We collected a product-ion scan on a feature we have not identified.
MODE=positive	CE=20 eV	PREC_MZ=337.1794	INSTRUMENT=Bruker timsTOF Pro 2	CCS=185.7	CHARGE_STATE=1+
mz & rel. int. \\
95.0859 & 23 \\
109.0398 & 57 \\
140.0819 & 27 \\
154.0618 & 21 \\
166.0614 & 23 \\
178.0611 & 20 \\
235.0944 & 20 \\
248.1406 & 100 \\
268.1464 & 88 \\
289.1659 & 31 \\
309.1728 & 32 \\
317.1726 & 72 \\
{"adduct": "[M+H]+", "formula": "C15H21FN6O2", "smiles": "C1CC(CNC(=O)c2nnn(Cc3nnc(C)o3)c2C)CCC1F"}
